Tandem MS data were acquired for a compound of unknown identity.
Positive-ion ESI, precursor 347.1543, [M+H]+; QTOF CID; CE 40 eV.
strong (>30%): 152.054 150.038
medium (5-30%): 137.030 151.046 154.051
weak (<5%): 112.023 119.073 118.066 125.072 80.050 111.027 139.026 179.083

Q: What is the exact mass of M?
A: 346.1463
Q: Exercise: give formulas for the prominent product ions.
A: 152.054 C8H10NS+; 151.046 C8H9NS+; 150.038 C8H8NS+; 137.030 C7H7NS+; 112.023 C5H6NS+
Q: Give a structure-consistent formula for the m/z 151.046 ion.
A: C8H9NS+
Q: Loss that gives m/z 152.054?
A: C9H13N3O2
Q: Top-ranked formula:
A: C17H22N4O2S
Q: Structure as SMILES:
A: CCOc1cc(CNC(=O)NC(c2nc(C)cs2)C2CC2)ccn1
